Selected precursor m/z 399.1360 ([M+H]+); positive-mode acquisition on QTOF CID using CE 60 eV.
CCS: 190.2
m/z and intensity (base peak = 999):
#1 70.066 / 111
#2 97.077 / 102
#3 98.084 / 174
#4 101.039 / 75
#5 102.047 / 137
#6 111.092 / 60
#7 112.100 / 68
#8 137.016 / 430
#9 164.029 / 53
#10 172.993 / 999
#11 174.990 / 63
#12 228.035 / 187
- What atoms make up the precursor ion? C18H25Cl2N4O2+
- Interpret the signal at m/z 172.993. C8H7Cl2+
- Which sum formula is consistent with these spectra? C18H24Cl2N4O2
- Ring/double-bond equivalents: 8
- Structure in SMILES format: COC(C)c1noc(CN2CCN(CCc3ccc(Cl)c(Cl)c3)CC2)n1
